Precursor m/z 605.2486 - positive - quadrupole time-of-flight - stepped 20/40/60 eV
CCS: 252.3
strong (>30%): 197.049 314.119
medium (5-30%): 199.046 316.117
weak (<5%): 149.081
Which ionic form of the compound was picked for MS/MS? [2M+Na]+
Which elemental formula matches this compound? C16H21NO2S
Structure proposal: c1ccccc1C=CCS(=O)CC(=O)NC1CCCC1
Identity: N-cyclopentyl-2-(3-phenylprop-2-ene-1-sulfinyl)acetamide
